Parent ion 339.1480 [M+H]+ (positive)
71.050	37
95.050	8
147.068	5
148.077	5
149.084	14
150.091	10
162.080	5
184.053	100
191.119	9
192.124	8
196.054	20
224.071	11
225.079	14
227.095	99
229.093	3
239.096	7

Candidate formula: C17H23ClN2O3. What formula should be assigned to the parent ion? C17H24ClN2O3+. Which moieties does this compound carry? carboxylic acid, methoxy, tertiary amine, aniline nitrogen, benzene ring, piperazine, aryl chloride. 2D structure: COc1ccc(Cl)c(N2CCN(CC3(CC(=O)O)CC3)CC2)c1. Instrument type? Bruker timsTOF Pro 2. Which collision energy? 40 eV. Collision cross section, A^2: 182.6.
